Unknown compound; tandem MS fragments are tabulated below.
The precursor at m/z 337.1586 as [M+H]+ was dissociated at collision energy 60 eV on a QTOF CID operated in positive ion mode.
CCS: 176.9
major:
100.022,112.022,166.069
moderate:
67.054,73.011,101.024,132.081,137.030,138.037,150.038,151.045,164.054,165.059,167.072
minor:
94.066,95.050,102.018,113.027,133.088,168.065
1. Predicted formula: C17H24N2O3S
2. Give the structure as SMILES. C1CCCC1(NC(=O)C1CCCC1C(=O)OC)c1nc(C)cs1
3. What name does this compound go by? methyl 2-{[1-(4-methyl-1,3-thiazol-2-yl)cyclopentyl]carbamoyl}cyclopentane-1-carboxylate
